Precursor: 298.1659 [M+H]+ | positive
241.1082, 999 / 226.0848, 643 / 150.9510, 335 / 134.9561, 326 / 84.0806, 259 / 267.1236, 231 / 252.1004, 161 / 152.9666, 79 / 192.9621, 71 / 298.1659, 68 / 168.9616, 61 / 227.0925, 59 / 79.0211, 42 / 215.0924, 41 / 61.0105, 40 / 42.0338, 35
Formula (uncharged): C16H19N5O. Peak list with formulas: 267.1236 C15H15N4O+, 252.1004 C14H12N4O+, 241.1082 C13H13N4O+, 226.0848 C12H10N4O+, 84.0806 C5H10N+. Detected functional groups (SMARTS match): tertiary amine, aniline nitrogen, benzene ring, piperazine. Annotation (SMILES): CN1CCN(c2cc3c(nn2)Oc2ccccc2N3C)CC1. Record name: Pipofezine. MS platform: Orbitrap ID-X. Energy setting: 45% (normalized).
